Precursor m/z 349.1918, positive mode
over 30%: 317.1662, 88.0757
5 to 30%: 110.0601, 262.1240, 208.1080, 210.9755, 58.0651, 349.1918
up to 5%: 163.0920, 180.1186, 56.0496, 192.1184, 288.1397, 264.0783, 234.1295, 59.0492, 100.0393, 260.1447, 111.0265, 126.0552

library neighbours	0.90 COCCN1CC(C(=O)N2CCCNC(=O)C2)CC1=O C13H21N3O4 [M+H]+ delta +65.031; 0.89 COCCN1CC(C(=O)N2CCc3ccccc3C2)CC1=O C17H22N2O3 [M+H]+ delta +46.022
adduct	[M+H]+
candidate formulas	C19H25FN2O3 (-1.1 ppm), C14H26ClFN6O (+1.3 ppm), C10H27F2N6O3P (-1.5 ppm), C14H28N4O4S (+4.0 ppm); 22 CHNOPSFCl formulas within 5 ppm
formula	C19H25FN2O3
fragments	317.1662 C18H22FN2O2+, 110.0601 C6H8NO+, 88.0757 C4H10NO+
groups	amide; lactam; methoxy; benzene ring; pyrrolidine; aryl fluoride
smiles	COCCN1CC(C(=O)N2CCCC2Cc2cccc(F)c2)CC1=O
instrument	Orbitrap ID-X
collision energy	NCE 30%
